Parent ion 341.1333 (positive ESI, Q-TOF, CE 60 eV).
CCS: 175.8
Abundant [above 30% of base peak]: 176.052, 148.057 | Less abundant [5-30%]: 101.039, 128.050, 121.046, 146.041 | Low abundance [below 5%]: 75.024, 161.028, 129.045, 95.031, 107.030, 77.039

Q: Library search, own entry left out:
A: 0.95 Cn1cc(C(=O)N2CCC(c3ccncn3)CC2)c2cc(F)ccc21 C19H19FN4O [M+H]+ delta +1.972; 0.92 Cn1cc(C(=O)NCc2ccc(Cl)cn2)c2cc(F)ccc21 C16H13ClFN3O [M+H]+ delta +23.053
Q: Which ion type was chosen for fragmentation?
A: [M+H]+
Q: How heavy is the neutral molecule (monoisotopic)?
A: 340.1257
Q: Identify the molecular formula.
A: C16H21FN2O3S
Q: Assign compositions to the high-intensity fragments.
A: 176.052 C10H7FNO+, 148.057 C9H7FN+, 146.041 C9H5FN+
Q: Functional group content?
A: amide; sulfone; benzene ring; indole; aryl fluoride
Q: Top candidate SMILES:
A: CCS(=O)(=O)CC(C)N(C)C(=O)c1cn(C)c2ccc(F)cc12
Q: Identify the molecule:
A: N-[1-(ethanesulfonyl)propan-2-yl]-5-fluoro-N,1-dimethyl-1H-indole-3-carboxamide
